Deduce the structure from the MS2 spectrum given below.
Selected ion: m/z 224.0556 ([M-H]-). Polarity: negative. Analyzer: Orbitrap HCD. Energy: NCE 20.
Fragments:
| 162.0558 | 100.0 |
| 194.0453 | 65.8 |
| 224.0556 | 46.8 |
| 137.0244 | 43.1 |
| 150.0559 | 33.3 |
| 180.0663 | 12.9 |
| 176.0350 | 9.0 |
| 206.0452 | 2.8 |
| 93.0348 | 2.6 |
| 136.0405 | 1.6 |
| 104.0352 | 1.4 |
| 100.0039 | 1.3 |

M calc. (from [M-H]-): 224.0556 + 1.0073 = 225.0629 Da
5 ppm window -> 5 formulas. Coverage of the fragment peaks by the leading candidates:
C5H12ClN5O3 0.0 ppm, 55%
C8H13F2NO2S -2.8 ppm, 50%
C10H11NO5 -3.8 ppm, 100%
Fragment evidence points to C10H11NO5; deviation -3.8 ppm, 6 rings plus double bonds.
Here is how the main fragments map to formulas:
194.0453 C9H8NO4-, loss of formaldehyde (CH2O)
180.0663 C9H10NO3-, loss of carbon dioxide (CO2)
176.0350 C9H6NO3-, loss of CH4O2
162.0558 C9H8NO2-, loss of CH2O3
150.0559 C8H8NO2-, loss of C2H2O3
Product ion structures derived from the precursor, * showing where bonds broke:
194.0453 *C(NC(=O)c1ccccc1O)C(=O)O
180.0663 *C(CO)NC(=O)c1ccccc1O
150.0559 *C(*)NC(=O)c1ccccc1O
Identified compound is Madurastatin B2; C10H11NO5; O=C(NC(CO)C(=O)O)c1ccccc1O
To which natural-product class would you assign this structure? Amino acids and Peptides; Small peptides; Dipeptides
Known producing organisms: Actinomadura madurae
